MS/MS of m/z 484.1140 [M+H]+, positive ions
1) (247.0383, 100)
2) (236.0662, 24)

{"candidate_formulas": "C24H19F2N3O4S (+0.6 ppm), C20H22ClF4NO6 (-0.9 ppm), C21H23ClF5NO2S (+1.9 ppm), C11H25Cl2FN9O5P (-2.1 ppm); 196 CHNOPSFCl formulas within 5 ppm", "formula": "C24H19F2N3O4S", "fragments": "247.0383 C14H9F2S+", "smiles": "c1(F)c(F)ccc2c1CSc1ccccc1C2N1C2COCCN2C(=O)c2c(O)c(=O)ccn21", "name": "Baloxavir", "instrument": "Orbitrap ID-X", "collision_energy": "NCE 20"}
